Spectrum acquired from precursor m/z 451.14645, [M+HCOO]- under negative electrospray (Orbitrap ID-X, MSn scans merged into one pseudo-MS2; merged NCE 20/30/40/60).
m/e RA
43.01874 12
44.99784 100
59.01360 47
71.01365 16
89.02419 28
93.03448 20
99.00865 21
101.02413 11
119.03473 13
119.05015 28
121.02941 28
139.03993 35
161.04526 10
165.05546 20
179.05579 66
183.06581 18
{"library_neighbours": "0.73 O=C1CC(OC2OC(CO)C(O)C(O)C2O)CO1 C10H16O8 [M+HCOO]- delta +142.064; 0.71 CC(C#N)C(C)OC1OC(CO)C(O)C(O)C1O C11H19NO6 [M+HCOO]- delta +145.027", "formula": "C17H26O11", "fragments": "179.05579 C6H11O6-; 139.03993 C7H7O3-; 121.02941 C7H5O2-; 119.05015 C8H7O-; 99.00865 C4H3O3-; 89.02419 C3H5O3-; 59.01360 C2H3O2-; 44.99784 CHO2-", "np_class": "Terpenoids / Monoterpenoids", "smiles": "CC(=O)OC1(C)CC(O)C2(O)C=COC(OC3OC(CO)C(O)C(O)C3O)C12", "name": "8-O-Acetylharpagide", "reported_from": "Ajuga decumbens, Ajuga reptans, Scrophularia scorodonia and others"}
